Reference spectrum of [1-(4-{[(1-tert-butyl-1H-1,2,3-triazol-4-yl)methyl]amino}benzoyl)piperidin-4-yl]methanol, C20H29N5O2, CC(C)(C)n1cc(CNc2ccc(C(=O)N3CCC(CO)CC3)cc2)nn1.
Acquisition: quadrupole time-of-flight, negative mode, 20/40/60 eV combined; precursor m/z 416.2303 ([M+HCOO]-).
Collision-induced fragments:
BEGIN PEAKS
	119.035 <7>
	217.043 <8>
	233.131 <100>
END PEAKS
